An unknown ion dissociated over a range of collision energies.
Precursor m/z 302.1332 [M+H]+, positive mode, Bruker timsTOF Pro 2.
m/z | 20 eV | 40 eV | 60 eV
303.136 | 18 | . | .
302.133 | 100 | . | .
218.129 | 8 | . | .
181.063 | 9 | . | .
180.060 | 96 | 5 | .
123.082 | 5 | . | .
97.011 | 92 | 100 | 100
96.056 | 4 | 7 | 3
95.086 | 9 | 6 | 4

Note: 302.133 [C16H20N3OS+] is the top peak at low CE, replaced by 97.011 [C5H5S+] once the energy is high.
formula: C16H19N3OS
smiles: O=C(Nc1ccnn1Cc1ccsc1)C1CC2CCC1C2
name: N-{1-[(thiophen-3-yl)methyl]-1H-pyrazol-5-yl}bicyclo[2.2.1]heptane-2-carboxamide
